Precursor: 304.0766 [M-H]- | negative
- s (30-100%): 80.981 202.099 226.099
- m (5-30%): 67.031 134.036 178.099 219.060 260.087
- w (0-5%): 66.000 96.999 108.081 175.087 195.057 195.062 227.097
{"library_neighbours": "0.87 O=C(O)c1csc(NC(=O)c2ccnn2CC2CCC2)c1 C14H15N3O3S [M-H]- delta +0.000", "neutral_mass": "305.0834", "formula": "C14H15N3O3S", "precursor_ion": "C14H14N3O3S-", "fragments": "260.087 C13H14N3OS-, 178.099 C9H12N3O-, 134.036 C6H4N3O-, 80.981 C4HS-, 67.031 C3H3N2-", "groups": "carboxylic acid, amide, thiophene, pyrazole", "name": "5-(1-cyclopentyl-1H-pyrazole-5-amido)thiophene-3-carboxylic acid", "smiles": "O=C(O)c1csc(NC(=O)c2ccnn2C2CCCC2)c1", "instrument": "Bruker timsTOF Pro 2", "collision_energy": "40 eV", "ccs": "173.0"}
